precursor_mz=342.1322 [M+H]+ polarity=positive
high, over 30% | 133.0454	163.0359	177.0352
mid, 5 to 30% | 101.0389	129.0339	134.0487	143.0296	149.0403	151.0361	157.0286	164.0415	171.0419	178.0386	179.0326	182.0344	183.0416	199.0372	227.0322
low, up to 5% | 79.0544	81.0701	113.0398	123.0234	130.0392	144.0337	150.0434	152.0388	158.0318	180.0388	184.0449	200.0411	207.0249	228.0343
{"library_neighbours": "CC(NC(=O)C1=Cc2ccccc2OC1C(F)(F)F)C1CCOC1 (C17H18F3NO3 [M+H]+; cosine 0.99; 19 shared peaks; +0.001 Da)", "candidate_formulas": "C17H18F3NO3 (+3.1 ppm), C12H19N7O3S (-6.1 ppm), C10H15F4N7O2 (+7.6 ppm), C14H20ClF4N3 (-9.6 ppm), C23H16FNO (+9.8 ppm); 59 CHNOPSFCl formulas within 10 ppm", "formula": "C17H18F3NO3", "groups": "amide; benzene ring; trifluoromethyl", "smiles": "O=C(NCC1CCCOC1)C1=Cc2ccccc2OC1C(F)(F)F", "instrument": "Bruker timsTOF Pro 2", "collision_energy": "60 eV", "ccs": "173.1"}
